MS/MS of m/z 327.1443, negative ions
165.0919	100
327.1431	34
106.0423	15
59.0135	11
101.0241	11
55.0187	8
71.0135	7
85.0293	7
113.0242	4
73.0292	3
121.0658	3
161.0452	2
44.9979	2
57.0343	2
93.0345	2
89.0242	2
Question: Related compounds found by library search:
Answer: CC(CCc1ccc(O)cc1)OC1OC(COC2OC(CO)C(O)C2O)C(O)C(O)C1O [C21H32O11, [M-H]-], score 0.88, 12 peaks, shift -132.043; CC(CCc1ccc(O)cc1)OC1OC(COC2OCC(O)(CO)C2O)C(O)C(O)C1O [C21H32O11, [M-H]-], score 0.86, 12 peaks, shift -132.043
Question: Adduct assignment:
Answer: [M-H]-
Question: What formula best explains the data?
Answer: C16H24O7
Question: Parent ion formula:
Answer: C16H23O7-
Question: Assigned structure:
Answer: CC(O)CCc1ccc(OC2OC(CO)C(O)C(O)C2O)cc1
Question: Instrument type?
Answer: Orbitrap ID-X, MSn scans merged into one pseudo-MS2
Question: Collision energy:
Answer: stepped or merged NCE 20/30/40/60
